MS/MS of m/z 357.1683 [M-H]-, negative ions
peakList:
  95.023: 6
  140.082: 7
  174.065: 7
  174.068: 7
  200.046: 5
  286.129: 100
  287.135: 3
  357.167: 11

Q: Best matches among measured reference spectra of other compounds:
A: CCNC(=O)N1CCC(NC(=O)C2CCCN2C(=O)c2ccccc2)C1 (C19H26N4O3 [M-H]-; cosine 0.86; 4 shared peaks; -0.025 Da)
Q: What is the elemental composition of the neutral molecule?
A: C17H22N6O3
Q: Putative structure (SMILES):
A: CCNC(=O)N1CCC(NC(=O)CCc2nc(-c3ccccn3)no2)C1
Q: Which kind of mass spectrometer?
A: Bruker timsTOF Pro 2
Q: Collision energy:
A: 20 eV
Q: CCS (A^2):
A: 190.4
